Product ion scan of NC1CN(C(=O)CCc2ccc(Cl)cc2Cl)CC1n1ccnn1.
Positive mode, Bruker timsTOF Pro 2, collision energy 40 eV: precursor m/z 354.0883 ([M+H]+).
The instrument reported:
172.9925, 22
158.9766, 15
137.0157, 4
126.1021, 4
97.0764, 3
85.0761, 100
83.0603, 5
68.0497, 18
